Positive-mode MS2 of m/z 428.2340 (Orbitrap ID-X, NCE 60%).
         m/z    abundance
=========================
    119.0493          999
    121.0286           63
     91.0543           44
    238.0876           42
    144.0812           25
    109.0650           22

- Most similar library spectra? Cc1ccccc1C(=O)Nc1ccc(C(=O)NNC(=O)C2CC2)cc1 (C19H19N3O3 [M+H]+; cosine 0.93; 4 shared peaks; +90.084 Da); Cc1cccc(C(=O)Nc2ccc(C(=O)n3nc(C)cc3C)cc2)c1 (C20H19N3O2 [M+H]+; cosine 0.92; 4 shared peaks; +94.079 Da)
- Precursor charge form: [M+H]+
- Candidate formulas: C21H35Cl2N5 (-0.5 ppm), C20H34F4NO2P (+0.9 ppm), C27H29N3O2 (+1.7 ppm), C16H37N5O4S2 (-4.6 ppm); 43 CHNOPSFCl formulas within 5 ppm
- What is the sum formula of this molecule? C27H29N3O2
- Assigned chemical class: Benzene and substituted derivatives / Anilides
- Common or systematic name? Mozavaptan
- Top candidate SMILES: Cc1ccccc1C(=O)Nc1ccc(C(=O)N2CCCC(N(C)C)c3ccccc32)cc1
